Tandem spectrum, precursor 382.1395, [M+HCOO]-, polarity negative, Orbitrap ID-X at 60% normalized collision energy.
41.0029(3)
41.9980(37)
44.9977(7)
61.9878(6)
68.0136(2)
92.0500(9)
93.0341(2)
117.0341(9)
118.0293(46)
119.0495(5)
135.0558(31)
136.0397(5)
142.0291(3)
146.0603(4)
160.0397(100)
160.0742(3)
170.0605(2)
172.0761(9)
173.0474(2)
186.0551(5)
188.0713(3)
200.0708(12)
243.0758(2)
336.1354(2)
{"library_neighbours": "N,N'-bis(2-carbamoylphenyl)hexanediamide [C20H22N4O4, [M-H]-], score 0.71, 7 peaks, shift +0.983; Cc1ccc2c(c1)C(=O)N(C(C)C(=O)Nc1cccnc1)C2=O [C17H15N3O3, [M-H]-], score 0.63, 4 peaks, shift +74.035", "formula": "C19H19N3O3", "fragments": "200.0708 C12H10NO2-; 160.0397 C9H6NO2-; 135.0558 C7H7N2O-; 118.0293 C7H4NO-; 41.9980 CNO-", "diagnostic_ions": "41.9980 = cyanate", "smiles": "Cc1ccc(C(=O)NCCCNc2cc(=O)oc3ccccc23)cn1"}
